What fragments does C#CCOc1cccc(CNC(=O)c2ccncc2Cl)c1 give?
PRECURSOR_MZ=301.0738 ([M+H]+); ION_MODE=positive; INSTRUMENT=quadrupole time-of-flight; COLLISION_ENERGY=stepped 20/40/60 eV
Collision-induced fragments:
113.004;0.52 C8HO+
114.012;0.26 C5H5ClN+
115.055;0.28 C9H7+
122.061;0.31 C7H8NO+
139.991;0.60 C6H3ClNO+
145.066;0.74 C10H9O+
262.052;0.31 C13H11ClN2O2+
301.074;1.00 C16H14ClN2O2+
